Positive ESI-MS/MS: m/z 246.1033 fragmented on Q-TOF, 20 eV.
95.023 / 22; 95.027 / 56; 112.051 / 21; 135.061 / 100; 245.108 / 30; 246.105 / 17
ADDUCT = [M+H]+
CANDIDATE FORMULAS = C13H12FN3O (-1.7 ppm), C5H14ClF2N7 (-2.9 ppm), C8H12F5N3 (+3.6 ppm), C8H15N5O2S (+5.6 ppm), C11H17FNO2P (-8.4 ppm); 12 CHNOPSFCl formulas within 10 ppm
FORMULA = C13H12FN3O
PRECURSOR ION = C13H13FN3O+
FRAGMENTS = 135.061 C9H8F+, 112.051 C4H6N3O+, 95.023 C4H3N2O+
SMILES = O=C(NC1CCc2c(F)cccc21)c1cc[nH]n1
